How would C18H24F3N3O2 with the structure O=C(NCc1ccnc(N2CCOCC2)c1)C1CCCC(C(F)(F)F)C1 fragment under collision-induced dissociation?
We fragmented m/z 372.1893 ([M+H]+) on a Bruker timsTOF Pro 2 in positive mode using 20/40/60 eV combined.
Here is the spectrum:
strong (>30%): 372.190
medium (5-30%): 328.164 131.067 134.084 111.061 121.076
weak (<5%): 133.076 132.069 149.095 194.129 150.102 177.103 151.074 107.063 148.087
CCS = 189.3
